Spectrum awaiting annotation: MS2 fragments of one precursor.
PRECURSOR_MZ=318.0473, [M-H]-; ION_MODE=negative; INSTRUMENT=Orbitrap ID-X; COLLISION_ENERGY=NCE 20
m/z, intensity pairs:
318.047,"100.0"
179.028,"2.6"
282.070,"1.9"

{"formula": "C15H14ClN3OS", "smiles": "Cc1sc2nc(CNc3ccccc3Cl)[nH]c(=O)c2c1C"}
